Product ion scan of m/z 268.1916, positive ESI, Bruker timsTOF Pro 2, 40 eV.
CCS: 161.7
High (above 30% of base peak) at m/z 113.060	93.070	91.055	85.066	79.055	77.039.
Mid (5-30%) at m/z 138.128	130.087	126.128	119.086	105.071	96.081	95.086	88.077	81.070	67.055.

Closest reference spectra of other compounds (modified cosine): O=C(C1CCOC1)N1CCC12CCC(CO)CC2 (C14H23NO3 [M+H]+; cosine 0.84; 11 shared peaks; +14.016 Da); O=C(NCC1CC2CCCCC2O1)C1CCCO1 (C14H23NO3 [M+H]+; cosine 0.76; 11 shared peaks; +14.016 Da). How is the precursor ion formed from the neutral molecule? [M+H]+. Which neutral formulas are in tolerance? C12H26FNO4 (-1.0 ppm), C15H25NO3 (+3.3 ppm), C10H26ClN5O (+6.5 ppm); 8 CHNOPSFCl formulas within 10 ppm. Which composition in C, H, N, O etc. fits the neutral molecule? C15H25NO3. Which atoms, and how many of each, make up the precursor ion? C15H26NO3+. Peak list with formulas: 113.060 C6H9O2+; 93.070 C7H9+; 85.066 C5H9O+; 79.055 C6H7+; 77.039 C6H5+. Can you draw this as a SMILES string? O=C(NC(C1CC1)C(CO)C1CC1)C1CCCOC1.
